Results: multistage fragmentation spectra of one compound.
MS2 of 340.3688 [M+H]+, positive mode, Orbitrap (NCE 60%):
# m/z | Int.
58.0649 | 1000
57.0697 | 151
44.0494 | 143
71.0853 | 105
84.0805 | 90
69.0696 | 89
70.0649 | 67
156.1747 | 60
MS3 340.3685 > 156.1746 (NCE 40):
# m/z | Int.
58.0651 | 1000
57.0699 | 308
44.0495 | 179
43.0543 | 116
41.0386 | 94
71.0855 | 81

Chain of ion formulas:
C21H46N3+ -(C11H24N2)-> C10H22N+
Q: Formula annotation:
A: C21H45N3
Q: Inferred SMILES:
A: CCCCC(CC)CN1CN(CC(CC)CCCC)CC(C)(N)C1
Q: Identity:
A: hexetidine
